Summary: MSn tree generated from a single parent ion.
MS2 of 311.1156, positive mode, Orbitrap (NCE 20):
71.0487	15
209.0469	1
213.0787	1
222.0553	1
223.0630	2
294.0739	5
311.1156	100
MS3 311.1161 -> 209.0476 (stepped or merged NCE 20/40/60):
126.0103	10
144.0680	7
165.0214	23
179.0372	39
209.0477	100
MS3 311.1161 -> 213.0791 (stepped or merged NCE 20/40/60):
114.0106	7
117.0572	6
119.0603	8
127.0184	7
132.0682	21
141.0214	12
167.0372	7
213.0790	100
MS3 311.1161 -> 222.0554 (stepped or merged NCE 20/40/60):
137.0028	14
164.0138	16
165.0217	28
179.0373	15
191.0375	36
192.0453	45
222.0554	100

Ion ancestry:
C15H20ClN2O3+ -(C5H10O2)-> C10H10ClN2O+
C15H20ClN2O3+ -(C5H6O2)-> C10H14ClN2O+
1. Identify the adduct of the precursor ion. [M+H]+
2. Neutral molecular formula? C15H19ClN2O3
3. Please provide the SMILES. O=C(Nc1ccc(Cl)cc1N1CCOCC1)C1CCCO1
